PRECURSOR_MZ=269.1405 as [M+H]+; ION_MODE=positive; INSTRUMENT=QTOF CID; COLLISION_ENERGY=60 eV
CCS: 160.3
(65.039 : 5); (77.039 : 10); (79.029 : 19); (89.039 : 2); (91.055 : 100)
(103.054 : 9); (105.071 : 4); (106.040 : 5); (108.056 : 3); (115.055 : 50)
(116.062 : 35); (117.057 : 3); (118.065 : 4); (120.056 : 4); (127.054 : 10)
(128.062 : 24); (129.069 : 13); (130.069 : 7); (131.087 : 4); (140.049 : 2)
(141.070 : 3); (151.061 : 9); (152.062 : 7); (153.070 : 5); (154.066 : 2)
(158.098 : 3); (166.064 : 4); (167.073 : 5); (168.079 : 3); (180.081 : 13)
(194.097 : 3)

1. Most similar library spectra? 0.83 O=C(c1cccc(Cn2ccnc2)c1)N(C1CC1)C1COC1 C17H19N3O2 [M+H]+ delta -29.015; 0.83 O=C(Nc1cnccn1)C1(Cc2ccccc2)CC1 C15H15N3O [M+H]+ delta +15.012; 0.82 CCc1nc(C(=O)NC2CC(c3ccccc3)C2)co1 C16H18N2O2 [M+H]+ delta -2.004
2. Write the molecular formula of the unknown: C15H16N4O
3. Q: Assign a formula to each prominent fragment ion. 129.069 C10H9+; 128.062 C10H8+; 127.054 C10H7+; 116.062 C9H8+; 115.055 C9H7+; 91.055 C7H7+; 79.029 C4H3N2+; 77.039 C6H5+
4. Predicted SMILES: NC(=O)c1ccc(N2CCc3ccccc3CC2)nn1
